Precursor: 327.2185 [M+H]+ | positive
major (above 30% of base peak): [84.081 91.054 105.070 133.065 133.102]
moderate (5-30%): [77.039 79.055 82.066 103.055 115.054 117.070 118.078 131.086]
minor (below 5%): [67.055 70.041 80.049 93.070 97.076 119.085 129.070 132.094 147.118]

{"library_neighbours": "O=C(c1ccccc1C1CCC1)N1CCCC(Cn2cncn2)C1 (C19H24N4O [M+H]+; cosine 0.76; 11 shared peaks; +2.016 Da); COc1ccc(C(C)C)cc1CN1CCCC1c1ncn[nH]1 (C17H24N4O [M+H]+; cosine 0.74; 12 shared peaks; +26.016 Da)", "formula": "C19H26N4O", "diagnostic_ions": "91.054 = benzyl/tropylium, 84.081 = tetrahydropyridinium (piperidine type), 77.039 = phenyl", "smiles": "C(C)(C)c1ccc(CCC(=O)N2CCC(n3ccnn3)CC2)cc1", "instrument": "Bruker timsTOF Pro 2", "collision_energy": "60 eV", "ccs": "174.1"}
